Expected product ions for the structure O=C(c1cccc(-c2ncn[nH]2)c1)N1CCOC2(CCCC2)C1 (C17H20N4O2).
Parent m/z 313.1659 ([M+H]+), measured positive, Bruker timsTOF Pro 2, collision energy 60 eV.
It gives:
strong (>30%): 117.0451 144.0562 [C8H6N3+]
medium (5-30%): 90.0343 [C6H4N+] 102.0340 [C7H4N+] 172.0510 [C9H6N3O+]
weak (<5%): 77.0385 [C6H5+] 79.0542 [C6H7+] 81.0697 [C6H9+] 89.0386 [C7H5+] 116.0504 [C8H6N+]
